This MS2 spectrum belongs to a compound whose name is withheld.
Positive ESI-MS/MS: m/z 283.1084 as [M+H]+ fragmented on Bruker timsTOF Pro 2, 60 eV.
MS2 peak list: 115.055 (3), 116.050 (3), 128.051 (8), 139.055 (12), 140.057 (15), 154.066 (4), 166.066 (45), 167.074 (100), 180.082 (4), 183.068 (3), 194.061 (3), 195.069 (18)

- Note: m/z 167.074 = C12H9N+
- Neutral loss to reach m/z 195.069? C3H6NO2
- Formula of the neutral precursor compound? C16H14N2O3
- What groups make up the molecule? amide, alcohol, benzene ring, pyridine, furan
- Can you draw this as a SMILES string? O=C(NCCO)c1cc(-c2ccco2)nc2ccccc12
